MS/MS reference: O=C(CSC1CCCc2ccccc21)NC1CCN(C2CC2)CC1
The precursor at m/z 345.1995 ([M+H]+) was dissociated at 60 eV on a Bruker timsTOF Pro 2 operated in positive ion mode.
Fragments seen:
77.0388	4 "C6H5+"
79.0546	13 "C6H7+"
81.0701	9 "C6H9+"
91.0546	100 "C7H7+"
108.0814	6 "C7H10N+"
115.0546	9 "C9H7+"
116.0625	19 "C9H8+"
124.1124	6 "C8H14N+"
129.0704	17 "C10H9+"
131.0861	100 "C10H11+"
